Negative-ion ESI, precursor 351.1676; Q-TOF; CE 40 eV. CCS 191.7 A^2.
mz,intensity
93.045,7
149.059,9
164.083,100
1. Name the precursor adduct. [M-H]-
2. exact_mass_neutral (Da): 352.1747
3. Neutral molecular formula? C16H24N4O5
4. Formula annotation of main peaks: 164.083 C8H10N3O-, 93.045 C5H5N2-
5. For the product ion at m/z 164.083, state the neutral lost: C8H13NO4
6. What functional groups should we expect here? ester, amide, methoxy, urea, pyridine
7. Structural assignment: COCC(C)(CC(=O)OC)NC(=O)Nc1ccnc(C(=O)N(C)C)c1
8. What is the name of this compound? methyl 3-({[2-(dimethylcarbamoyl)pyridin-4-yl]carbamoyl}amino)-4-methoxy-3-methylbutanoate
